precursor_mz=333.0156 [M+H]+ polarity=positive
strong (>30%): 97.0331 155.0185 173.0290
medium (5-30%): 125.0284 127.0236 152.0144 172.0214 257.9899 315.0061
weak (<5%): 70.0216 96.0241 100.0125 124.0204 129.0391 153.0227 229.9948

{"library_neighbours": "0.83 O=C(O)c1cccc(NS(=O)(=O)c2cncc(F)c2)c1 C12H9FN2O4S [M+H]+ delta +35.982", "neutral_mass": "332.0079", "formula": "C12H7F3N2O4S", "fragments": "315.0061 C12H6F3N2O3S+; 152.0144 C7H3FNO2+", "rdbe": "9", "name": "2,4-difluoro-5-(5-fluoropyridine-3-sulfonamido)benzoic acid", "smiles": "O=C(O)c1cc(NS(=O)(=O)c2cncc(F)c2)c(F)cc1F", "instrument": "Bruker timsTOF Pro 2", "collision_energy": "40 eV", "ccs": "165.7"}
